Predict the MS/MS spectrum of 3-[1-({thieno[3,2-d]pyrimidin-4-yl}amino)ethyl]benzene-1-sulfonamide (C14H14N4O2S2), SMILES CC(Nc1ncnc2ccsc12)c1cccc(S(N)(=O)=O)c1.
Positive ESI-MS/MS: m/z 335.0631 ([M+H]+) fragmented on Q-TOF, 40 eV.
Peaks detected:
over 30%	152.0282 [C6H6N3S+]
5 to 30%	103.0545 [C8H7+]; 135.0014 [C6H3N2S+]; 154.0240; 184.0430 [C8H10NO2S+]
up to 5%	104.0616 [C8H8+]; 105.0699 [C8H9+]; 120.0813 [C8H10N+]
Collision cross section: 176.9
